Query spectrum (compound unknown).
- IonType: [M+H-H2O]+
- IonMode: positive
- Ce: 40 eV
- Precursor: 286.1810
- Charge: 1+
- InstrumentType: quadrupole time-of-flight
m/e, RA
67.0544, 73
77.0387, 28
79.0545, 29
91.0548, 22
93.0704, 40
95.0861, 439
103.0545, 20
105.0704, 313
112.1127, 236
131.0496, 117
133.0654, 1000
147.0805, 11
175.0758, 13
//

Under [M+H-H2O]+, neutral M equals 286.1810 + 17.0033 = 303.1843 Da.
Exam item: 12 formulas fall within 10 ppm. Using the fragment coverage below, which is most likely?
C18H25NO3 +2.8 ppm, 100%
C13H26ClN5O +5.6 ppm, 94%
C12H26N5O2P +6.2 ppm, 95%
C18H25NO3 explains the most fragment signal, so it is taken as the formula (+2.8 ppm, 7 rings plus double bonds).
Working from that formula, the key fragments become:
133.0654 C9H9O+, loss of C9H15NO
131.0496 C9H7O+, loss of C9H17NO
112.1127 C7H14N+, loss of C11H10O2
105.0704 C8H9+, loss of C10H15NO2
95.0861 C7H11+, loss of C11H13NO2
93.0704 C7H9+, loss of C11H15NO2
67.0544 C5H7+, loss of C13H17NO2
Fragmentation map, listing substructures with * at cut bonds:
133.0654 *C1CCOc2ccccc21
131.0496 *C1CCOc2ccccc21
112.1127 *NCC1(*)CCCCC1
95.0861 *CC1(*)CCCCC1
Everything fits O=C(CC1CCOc2ccccc21)NCC1(O)CCCCC1, a C18H25NO3 molecule.
